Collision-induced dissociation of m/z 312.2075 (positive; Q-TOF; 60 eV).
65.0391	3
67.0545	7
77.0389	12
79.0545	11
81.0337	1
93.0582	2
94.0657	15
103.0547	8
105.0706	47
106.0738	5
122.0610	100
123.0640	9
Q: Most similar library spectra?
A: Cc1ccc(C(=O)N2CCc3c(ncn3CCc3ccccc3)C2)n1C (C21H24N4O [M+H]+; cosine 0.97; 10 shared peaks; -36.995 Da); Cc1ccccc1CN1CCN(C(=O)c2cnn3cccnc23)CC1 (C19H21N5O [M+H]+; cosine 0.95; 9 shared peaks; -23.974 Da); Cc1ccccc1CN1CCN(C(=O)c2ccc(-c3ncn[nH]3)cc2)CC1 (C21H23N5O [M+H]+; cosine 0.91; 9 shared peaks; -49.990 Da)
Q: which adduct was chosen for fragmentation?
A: [M+H]+
Q: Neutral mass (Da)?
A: 311.1998
Q: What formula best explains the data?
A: C19H25N3O
Q: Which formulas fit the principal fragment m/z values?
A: 122.0610 C7H8NO+, 105.0706 C8H9+, 94.0657 C6H8N+
Q: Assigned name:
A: 2,5-dimethyl-N-{1-[(4-methylphenyl)methyl]pyrrolidin-3-yl}-1H-pyrrole-3-carboxamide
Q: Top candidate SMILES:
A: Cc1ccc(CN2CCC(NC(=O)c3cc(C)[nH]c3C)C2)cc1
